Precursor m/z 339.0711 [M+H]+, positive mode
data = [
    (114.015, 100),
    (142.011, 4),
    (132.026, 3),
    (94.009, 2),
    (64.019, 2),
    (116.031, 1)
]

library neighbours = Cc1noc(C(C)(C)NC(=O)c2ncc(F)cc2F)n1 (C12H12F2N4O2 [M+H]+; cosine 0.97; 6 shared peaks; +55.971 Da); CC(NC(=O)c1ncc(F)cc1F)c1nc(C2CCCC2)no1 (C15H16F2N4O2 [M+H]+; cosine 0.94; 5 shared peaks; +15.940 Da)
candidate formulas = C17H11FN4OS (+0.2 ppm), C8H15Cl2F3N6O (+0.5 ppm), C16H13ClF2N2O2 (+1.4 ppm), C12H6N10O3 (+4.1 ppm), C13H17ClF2N2O2S (-8.6 ppm); 109 CHNOPSFCl formulas within 10 ppm
formula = C16H13ClF2N2O2
precursor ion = C16H14ClF2N2O2+
smiles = O=C(c1ncc(F)cc1F)N1CCC(Oc2cccc(Cl)c2)C1
instrument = Bruker timsTOF Pro 2
collision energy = 60 eV
ccs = 170.2
